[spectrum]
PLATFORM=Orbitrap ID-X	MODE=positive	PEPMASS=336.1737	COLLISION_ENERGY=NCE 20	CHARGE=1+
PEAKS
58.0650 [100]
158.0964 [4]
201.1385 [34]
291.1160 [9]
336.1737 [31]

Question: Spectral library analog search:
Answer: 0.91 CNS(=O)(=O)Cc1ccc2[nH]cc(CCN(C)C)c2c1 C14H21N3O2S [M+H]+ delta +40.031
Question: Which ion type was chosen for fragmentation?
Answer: [M+H]+
Question: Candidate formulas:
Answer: C17H25N3O2S (-1.0 ppm), C14H23F2N3O4 (+2.3 ppm), C17H22F5N (-2.4 ppm), C12H25F4N3OS (+2.9 ppm); 16 CHNOPSFCl formulas within 5 ppm
Question: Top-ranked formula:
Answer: C17H25N3O2S
Question: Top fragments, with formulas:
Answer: 291.1160 C15H19N2O2S+, 201.1385 C13H17N2+, 158.0964 C11H12N+, 58.0650 C3H8N+
Question: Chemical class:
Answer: Indoles and derivatives / Tryptamines and derivatives
Question: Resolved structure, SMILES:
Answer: CN(C)CCc1c[nH]c2ccc(CS(=O)(=O)N3CCCC3)cc12
Question: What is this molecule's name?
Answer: Almotriptan
